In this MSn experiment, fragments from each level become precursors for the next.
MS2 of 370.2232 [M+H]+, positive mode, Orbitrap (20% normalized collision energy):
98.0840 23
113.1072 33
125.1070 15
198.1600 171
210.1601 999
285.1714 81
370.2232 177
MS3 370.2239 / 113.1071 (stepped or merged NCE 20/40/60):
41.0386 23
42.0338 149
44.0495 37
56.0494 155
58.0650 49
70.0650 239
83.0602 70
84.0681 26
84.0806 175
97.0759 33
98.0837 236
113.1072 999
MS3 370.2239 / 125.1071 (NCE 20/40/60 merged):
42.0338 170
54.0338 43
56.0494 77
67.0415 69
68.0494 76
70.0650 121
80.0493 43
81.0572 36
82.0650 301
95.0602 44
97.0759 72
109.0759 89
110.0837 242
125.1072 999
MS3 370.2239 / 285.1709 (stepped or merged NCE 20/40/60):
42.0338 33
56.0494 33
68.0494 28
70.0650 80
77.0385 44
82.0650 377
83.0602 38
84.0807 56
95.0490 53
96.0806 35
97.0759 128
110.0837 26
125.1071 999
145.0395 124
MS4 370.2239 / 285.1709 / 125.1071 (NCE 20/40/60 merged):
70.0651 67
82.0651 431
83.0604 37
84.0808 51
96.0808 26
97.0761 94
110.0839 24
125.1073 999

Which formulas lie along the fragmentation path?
C20H28N5O2+, minus C14H15N3O2 gives C6H13N2+
C20H28N5O2+, minus C13H15N3O2 gives C7H13N2+
C20H28N5O2+, minus C4H7NO gives C16H21N4O+, minus C9H8N2O gives C7H13N2+
formula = C20H27N5O2
smiles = CC(C(=O)NC1CC1)N1CCN(CCc2nc(-c3ccccc3)no2)CC1
